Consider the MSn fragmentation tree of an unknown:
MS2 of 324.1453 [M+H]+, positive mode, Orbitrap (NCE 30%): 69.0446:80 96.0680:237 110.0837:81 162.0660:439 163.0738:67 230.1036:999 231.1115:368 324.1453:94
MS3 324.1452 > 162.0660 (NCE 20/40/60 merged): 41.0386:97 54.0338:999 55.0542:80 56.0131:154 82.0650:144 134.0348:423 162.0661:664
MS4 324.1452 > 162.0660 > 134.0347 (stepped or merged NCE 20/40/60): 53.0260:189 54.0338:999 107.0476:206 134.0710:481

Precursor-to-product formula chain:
C17H18N5O2+ -(C9H10N2O)-> C8H8N3O+ -(C2H4)-> C6H4N3O+
State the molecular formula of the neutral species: C17H17N5O2. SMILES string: c1cccc(OCc2nc(C#N)c(NCCCn3ccnc3)o2)c1.
